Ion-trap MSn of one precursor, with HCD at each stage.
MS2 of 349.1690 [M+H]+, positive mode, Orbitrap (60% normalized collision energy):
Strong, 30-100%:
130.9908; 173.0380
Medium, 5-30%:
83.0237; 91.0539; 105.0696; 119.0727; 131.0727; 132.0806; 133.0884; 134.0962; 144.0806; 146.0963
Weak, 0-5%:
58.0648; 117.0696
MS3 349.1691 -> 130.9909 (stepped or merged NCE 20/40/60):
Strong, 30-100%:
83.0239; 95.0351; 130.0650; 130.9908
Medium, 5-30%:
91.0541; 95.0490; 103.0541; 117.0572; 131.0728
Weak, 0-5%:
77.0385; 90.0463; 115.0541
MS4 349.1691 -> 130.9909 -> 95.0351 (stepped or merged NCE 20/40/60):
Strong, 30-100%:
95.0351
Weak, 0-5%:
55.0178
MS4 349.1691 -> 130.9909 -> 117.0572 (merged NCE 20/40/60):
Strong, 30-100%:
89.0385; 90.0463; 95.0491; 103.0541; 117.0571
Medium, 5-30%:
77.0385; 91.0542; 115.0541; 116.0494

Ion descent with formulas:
C17H25N4O2S+ -(C14H22N2)-> C3H3N2O2S+
Identify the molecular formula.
C17H24N4O2S
Predicted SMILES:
c1cccc(C2CN(C)CCN2S(=O)(=O)c2cnn(C(C)C)c2)c1
